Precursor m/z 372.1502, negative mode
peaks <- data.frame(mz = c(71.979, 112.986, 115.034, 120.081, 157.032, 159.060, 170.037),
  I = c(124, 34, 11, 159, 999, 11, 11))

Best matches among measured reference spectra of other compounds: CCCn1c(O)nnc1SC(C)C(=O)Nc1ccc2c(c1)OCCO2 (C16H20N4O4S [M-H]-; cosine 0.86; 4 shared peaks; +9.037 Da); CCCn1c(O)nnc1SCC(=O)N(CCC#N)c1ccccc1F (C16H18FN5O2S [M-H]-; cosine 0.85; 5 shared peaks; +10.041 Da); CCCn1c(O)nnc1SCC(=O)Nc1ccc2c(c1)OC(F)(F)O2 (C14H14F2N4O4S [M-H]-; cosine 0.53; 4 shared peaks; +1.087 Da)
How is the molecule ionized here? [M-H]-
Candidate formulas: C12H22F3N5O5 (+0.5 ppm), C18H23N5O2S (+0.6 ppm), C13H26F3N5S2 (-1.9 ppm), C11H23F3N7O2P (-7.6 ppm), C15H19N9O3 (-9.7 ppm); 74 CHNOPSFCl formulas within 10 ppm
Proposed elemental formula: C18H23N5O2S
Suggested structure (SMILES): CCCn1c(O)nnc1SCC(=O)N(CCC#N)c1cc(C)cc(C)c1
MS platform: Bruker timsTOF Pro 2
Which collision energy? 60 eV
Collision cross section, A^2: 186.7
